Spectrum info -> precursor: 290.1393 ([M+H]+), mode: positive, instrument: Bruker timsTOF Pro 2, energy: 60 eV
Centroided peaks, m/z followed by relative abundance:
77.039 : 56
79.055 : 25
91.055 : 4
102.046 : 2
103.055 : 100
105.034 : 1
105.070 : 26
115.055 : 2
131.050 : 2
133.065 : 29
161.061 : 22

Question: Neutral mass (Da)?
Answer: 289.1314
Question: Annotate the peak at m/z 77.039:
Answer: C6H5+
Question: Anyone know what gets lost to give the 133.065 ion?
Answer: C7H11NO3
Question: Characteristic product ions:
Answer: 91.055 = benzyl/tropylium; 77.039 = phenyl
Question: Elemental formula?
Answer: C16H19NO4
Question: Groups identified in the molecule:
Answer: carboxylic acid; amide; benzene ring; piperidine
Question: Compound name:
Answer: 1-(3,4-dihydro-1H-2-benzopyran-6-carbonyl)piperidine-3-carboxylic acid
Question: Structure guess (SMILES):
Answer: O=C(O)C1CCCN(C(=O)c2ccc3c(c2)CCOC3)C1
